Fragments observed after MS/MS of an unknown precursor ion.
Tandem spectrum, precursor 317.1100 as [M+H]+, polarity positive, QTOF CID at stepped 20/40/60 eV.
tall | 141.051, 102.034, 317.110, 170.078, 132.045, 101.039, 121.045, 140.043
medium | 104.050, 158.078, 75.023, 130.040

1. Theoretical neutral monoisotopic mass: 316.1023
2. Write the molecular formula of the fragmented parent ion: C17H15F2N2O2+
3. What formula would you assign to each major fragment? 170.078 C9H10F2N+, 141.051 C8H7F2+, 102.034 C7H4N+
4. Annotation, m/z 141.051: C8H7F2+
5. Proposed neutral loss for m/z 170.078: C8H5NO2
6. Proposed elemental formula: C17H14F2N2O2
7. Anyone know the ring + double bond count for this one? 11
8. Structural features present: amide; nitrile; benzene ring; aryl fluoride
9. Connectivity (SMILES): N#Cc1ccc(OCC(=O)NCCc2cc(F)cc(F)c2)cc1
